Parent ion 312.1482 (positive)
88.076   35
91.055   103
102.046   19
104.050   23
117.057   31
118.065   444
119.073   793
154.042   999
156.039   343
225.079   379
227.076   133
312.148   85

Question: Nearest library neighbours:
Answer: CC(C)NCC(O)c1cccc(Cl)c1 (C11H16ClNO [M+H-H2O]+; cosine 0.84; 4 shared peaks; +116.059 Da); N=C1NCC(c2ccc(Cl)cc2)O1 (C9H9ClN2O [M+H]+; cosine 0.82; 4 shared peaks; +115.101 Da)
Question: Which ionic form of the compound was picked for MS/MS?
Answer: [M+H]+
Question: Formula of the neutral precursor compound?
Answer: C15H22ClN3O2
Question: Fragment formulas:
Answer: 225.079 C11H14ClN2O+; 154.042 C8H9ClN+; 119.073 C8H9N+; 118.065 C8H8N+; 117.057 C8H7N+; 91.055 C7H7+; 88.076 C4H10NO+
Question: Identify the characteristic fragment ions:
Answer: 91.055 = benzyl/tropylium
Question: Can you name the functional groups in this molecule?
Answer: tertiary amine, urea, benzene ring, morpholine, aryl chloride
Question: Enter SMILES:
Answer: CCNC(=O)NCC(c1ccc(Cl)cc1)N1CCOCC1
Question: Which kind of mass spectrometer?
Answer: Bruker timsTOF Pro 2
Question: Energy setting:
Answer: stepped 20/40/60 eV
Question: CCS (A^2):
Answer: 173.6
